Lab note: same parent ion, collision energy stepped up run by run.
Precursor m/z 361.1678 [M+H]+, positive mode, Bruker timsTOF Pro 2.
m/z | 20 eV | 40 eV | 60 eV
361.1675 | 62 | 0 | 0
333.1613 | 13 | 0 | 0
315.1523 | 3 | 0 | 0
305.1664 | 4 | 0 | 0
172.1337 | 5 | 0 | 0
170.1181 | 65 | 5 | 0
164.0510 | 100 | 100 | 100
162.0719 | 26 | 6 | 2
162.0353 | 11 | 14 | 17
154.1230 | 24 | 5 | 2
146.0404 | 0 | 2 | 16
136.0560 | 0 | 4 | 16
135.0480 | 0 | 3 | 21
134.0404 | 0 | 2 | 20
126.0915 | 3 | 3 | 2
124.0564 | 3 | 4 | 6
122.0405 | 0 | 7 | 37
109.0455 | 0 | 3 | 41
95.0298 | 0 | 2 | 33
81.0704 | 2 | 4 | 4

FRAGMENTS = 170.1181 C9H16NO2+; 154.1230 C9H16NO+; 109.0455 C7H6F+; 95.0298 C6H4F+
FORMULA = C18H21FN4O3
NAME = 11-[1-(4-fluorophenyl)-1H-1,2,3-triazole-4-carbonyl]-3,8-dioxa-11-azaspiro[5.6]dodecane
SMILES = O=C(c1cn(-c2ccc(F)cc2)nn1)N1CCOCC2(CCOCC2)C1
